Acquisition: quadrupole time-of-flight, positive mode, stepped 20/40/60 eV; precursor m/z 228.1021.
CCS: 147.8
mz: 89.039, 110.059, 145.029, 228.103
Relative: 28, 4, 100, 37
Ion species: [M+H-CH3OH]+. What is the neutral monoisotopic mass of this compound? 259.1208. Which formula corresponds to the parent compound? C15H17NO3. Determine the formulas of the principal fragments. 145.029 C9H5O2+; 110.059 C6H8NO+; 89.039 C7H5+. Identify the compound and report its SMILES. COC1CCCN(C(=O)c2cc3ccccc3o2)C1. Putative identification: 1-(1-benzofuran-2-carbonyl)-3-methoxypiperidine.
